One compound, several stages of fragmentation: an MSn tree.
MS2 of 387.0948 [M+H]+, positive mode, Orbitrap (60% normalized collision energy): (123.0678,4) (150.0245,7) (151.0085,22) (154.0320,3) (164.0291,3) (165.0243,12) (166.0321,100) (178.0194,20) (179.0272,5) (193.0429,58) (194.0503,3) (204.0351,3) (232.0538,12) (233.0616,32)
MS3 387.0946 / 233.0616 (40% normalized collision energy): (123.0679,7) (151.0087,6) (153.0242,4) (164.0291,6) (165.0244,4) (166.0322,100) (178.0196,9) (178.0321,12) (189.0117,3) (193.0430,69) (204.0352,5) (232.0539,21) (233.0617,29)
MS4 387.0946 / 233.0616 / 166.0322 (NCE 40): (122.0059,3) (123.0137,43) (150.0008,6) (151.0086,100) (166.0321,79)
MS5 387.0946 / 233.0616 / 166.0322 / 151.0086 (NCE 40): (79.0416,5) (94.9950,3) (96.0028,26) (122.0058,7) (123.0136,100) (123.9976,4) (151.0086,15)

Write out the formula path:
C18H19N4O2S2+, minus C7H8NOS gives C11H11N3OS+, minus C3H3N2 gives C8H8NOS+, minus CH3 gives C7H5NOS+
{"formula": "C18H18N4O2S2", "smiles": "COc1ccc2c(c1)SCC(NNC1=Nc3ccc(OC)cc3SC1)=N2", "name": "7-methoxy-3-[2-(7-methoxy-2H-1,4-benzothiazin-3-yl)hydrazino]-2H-1,4-benzothiazine"}
